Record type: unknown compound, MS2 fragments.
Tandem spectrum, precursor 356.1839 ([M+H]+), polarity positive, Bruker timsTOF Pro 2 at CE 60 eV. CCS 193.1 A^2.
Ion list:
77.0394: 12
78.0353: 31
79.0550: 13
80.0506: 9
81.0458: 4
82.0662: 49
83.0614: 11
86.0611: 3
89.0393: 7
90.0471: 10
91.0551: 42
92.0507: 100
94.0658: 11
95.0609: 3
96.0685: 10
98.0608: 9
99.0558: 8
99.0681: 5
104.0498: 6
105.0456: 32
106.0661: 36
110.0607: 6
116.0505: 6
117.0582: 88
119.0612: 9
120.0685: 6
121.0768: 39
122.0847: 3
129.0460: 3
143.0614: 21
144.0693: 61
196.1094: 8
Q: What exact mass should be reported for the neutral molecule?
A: 355.1757
Q: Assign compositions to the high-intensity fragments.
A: 121.0768 C7H9N2+; 105.0456 C6H5N2+; 94.0658 C6H8N+; 92.0507 C6H6N+; 83.0614 C4H7N2+; 82.0662 C5H8N+; 78.0353 C5H4N+; 77.0394 C6H5+
Q: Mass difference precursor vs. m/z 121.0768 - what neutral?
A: C10H13N5O2
Q: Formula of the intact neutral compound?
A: C17H21N7O2
Q: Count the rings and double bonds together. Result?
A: 11
Q: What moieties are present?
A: alcohol; tertiary amine; pyridine; pyrrolidine; pyrazole
Q: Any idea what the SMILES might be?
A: Cn1cc(OC2CN(Cc3cn(Cc4cccnc4)nn3)CC2O)cn1
